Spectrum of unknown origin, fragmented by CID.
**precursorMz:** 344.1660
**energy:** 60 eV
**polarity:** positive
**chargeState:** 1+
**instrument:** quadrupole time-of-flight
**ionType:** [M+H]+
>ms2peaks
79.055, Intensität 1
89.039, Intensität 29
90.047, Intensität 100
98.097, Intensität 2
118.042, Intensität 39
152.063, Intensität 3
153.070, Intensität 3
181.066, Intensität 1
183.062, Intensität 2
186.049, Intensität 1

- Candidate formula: C20H22FNO3
- Which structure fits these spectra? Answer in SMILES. CC1(CO)CCCN1C(=O)c1cccc(COc2cccc(F)c2)c1
